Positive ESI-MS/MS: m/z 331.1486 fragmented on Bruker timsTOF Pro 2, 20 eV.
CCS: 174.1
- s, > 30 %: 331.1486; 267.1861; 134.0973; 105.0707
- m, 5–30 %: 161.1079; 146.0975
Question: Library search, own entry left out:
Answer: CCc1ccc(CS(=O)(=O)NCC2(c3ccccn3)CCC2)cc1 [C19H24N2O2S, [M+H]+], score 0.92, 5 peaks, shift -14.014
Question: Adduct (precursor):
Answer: [M+H]+
Question: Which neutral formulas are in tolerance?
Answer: C15H23FN2O3S (-0.1 ppm), C23H19FO (-2.0 ppm), C18H22N2O2S (+3.4 ppm); 57 CHNOPSFCl formulas within 10 ppm
Question: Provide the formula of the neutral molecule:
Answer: C18H22N2O2S
Question: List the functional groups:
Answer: sulfonamide, benzene ring, pyridine
Question: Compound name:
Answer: 1-(2-methylphenyl)-N-{[1-(pyridin-2-yl)cyclobutyl]methyl}methanesulfonamide
Question: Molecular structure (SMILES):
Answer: Cc1ccccc1CS(=O)(=O)NCC1(c2ccccn2)CCC1
